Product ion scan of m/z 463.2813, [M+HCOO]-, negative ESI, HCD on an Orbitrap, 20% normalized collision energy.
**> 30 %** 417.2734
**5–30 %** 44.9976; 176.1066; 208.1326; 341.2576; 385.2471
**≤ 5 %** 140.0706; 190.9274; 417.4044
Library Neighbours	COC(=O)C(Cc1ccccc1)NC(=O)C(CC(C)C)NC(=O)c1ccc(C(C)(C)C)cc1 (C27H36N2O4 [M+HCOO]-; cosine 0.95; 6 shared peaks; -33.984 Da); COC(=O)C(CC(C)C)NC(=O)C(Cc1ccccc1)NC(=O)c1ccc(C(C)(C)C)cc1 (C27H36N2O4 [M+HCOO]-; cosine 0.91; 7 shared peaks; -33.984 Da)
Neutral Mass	418.2832
Candidate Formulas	C24H38N2O4 (-0.1 ppm), C22H40F2N2OS (+0.4 ppm), C18H39N6O3P (+2.3 ppm), C19H38F4N2O3 (+3.0 ppm), C22H43FN2S2 (-5.0 ppm); 20 CHNOPSFCl formulas within 5 ppm
Formula	C24H38N2O4
Precursor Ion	C25H39N2O6-
Fragments	44.9976 CHO2-
Smiles	COC(=O)C(CC(C)C)NC(=O)C(CC(C)C)NC(=O)c1ccc(C(C)(C)C)cc1
